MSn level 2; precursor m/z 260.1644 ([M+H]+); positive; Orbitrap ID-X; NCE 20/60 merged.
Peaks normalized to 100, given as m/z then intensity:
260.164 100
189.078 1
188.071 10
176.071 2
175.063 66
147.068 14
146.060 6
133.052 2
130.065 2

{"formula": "C16H21NO2", "name": "2-HEPTYL-3-HYDROXY-4-QUINOLONE", "smiles": "CCCCCCCc1[nH]c2ccccc2c(=O)c1O"}
